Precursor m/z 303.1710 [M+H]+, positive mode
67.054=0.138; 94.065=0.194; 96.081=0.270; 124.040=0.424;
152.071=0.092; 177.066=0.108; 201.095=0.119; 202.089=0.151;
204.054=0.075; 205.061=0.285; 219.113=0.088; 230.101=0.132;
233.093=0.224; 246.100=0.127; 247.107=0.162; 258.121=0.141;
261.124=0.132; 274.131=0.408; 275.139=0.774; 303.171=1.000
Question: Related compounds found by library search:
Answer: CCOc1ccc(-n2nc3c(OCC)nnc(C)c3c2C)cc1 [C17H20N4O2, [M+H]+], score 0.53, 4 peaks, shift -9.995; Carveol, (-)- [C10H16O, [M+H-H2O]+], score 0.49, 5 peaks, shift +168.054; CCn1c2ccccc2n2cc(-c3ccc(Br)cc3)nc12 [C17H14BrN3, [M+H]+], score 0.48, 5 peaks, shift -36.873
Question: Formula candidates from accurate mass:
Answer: C14H23FN2O4 (-1.5 ppm), C17H22N2O3 (+2.3 ppm), C13H26F3O2P (+4.9 ppm); 21 CHNOPSFCl formulas within 10 ppm
Question: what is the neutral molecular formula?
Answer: C17H22N2O3
Question: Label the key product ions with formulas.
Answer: 275.139 C15H19N2O3+; 274.131 C15H18N2O3+; 261.124 C14H17N2O3+; 247.107 C13H15N2O3+; 233.093 C12H13N2O3+; 96.081 C6H10N+; 94.065 C6H8N+; 67.054 C5H7+
Question: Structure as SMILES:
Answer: CCOc1ccc(NC(=O)C2(C#N)CCCC2)cc1OCC
Question: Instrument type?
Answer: Bruker timsTOF Pro 2
Question: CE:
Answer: stepped 20/40/60 eV
Question: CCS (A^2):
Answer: 180.7
